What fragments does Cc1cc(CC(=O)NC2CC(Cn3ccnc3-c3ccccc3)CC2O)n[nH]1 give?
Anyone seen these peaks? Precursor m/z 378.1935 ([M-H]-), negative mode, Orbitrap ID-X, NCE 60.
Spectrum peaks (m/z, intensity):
Product m/z,height
143.0603,999
121.0397,114
95.0606,722
41.9979,250
